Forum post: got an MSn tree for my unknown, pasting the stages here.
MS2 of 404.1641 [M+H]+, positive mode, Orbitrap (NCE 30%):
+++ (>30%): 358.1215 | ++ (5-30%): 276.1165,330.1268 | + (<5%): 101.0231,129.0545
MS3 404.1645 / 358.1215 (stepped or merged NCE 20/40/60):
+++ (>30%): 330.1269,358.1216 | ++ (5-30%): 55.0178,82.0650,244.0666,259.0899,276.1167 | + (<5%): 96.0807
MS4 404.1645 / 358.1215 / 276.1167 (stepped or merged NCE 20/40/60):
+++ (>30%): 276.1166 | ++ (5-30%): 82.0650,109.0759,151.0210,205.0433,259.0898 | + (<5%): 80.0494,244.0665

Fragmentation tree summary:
C20H26N3O4S+, minus C2H6O gives C18H20N3O3S+, minus C4H2O2 gives C14H18N3OS+
1. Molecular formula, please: C20H25N3O4S
2. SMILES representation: C(C)OC(=O)CCC(=O)N1CCC(c2nnc(-c3ccccc3OC)s2)CC1
